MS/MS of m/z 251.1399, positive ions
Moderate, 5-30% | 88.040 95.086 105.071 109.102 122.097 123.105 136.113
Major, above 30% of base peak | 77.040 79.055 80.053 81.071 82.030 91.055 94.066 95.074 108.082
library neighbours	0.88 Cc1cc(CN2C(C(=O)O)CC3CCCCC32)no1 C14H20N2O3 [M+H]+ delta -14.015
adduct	[M+H]+
formula	C13H18N2O3
groups	carboxylic acid; tertiary amine; pyrrolidine
smiles	O=C(O)C1CC2CCCCC2N1Cc1ccon1
instrument	Bruker timsTOF Pro 2
collision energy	60 eV
ccs	153.1
